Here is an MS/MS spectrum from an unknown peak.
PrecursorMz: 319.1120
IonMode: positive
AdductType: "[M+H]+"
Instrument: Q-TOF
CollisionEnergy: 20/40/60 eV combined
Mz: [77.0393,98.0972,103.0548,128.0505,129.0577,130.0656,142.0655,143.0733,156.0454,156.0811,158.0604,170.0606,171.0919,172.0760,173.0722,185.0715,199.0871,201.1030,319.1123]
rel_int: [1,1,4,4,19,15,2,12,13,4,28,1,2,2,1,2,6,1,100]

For [M+H]+ the neutral molecule weighs 319.1120 - 1.0073 = 318.1047.
Elemental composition C16H18N2O3S (+2.9 ppm, RDBE 9), picked from 66 formulas within 10 ppm.
Formulas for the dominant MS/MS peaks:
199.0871 C12H11N2O+, loss of C4H8O2S
158.0604 C10H8NO+, loss of C6H11NO2S
156.0454 C10H6NO+, loss of C6H13NO2S
130.0656 C9H8N+, loss of C7H11NO3S
129.0577 C9H7N+, loss of C7H12NO3S
Parts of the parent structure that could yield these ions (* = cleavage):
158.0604 *C(=O)c1cccc2cnccc12
156.0454 *C(=O)c1cccc2cnccc12
130.0656 *c1cccc2cnccc12
129.0577 *c1cccc2cnccc12
Best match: CC1CCS(=O)(=O)CCN1C(=O)c1cccc2cnccc12 [C16H18N2O3S]
